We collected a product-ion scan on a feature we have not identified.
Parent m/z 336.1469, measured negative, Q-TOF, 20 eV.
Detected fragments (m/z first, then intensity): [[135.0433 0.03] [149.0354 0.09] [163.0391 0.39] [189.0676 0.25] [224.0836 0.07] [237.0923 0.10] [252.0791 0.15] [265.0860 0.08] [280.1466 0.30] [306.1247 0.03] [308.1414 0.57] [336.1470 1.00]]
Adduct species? [M-H]-. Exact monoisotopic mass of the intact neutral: 337.1539. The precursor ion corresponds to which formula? C18H18N5O2-. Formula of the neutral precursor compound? C18H19N5O2. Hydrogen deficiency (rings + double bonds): 12. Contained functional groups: amide; benzene ring. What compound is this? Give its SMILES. Cc1cn2nnc(C(=O)NC3(c4ccccc4)CC3(C)C)c2c(=O)[nH]1. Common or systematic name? N-(2,2-dimethyl-1-phenylcyclopropyl)-6-methyl-4-oxo-4H,5H-[1,2,3]triazolo[1,5-a]pyrazine-3-carboxamide.
